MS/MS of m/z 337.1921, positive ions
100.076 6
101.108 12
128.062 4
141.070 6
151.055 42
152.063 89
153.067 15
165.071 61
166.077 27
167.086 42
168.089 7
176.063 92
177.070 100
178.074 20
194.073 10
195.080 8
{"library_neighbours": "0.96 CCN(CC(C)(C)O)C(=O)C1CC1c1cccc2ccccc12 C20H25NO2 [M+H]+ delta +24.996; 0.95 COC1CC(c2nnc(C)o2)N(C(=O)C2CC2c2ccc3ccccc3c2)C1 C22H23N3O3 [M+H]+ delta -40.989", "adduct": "[M+H]+", "neutral_mass": "336.1838", "formula": "C21H24N2O2", "precursor_ion": "C21H25N2O2+", "rdbe": "11", "groups": "amide; benzene ring", "smiles": "CC(=O)N1CCCN(C(=O)C2CC2c2cccc3ccccc23)CC1", "instrument": "Bruker timsTOF Pro 2", "collision_energy": "60 eV", "ccs": "178.2"}
